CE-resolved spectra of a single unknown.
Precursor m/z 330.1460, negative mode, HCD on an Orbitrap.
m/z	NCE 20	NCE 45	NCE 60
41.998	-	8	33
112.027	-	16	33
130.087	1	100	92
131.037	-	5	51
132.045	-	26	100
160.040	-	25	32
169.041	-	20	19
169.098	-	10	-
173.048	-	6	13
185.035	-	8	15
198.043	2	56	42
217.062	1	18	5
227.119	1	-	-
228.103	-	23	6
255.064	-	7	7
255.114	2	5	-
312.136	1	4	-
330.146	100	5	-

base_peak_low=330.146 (C17H20N3O4-); base_peak_high=132.045 (C8H6NO-)
{"adduct": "[M-H]-", "formula": "C17H21N3O4", "smiles": "CNC(=O)C(CC(C)C)NC(=O)c1ccc(-c2ccco2)[nH]c1=O"}
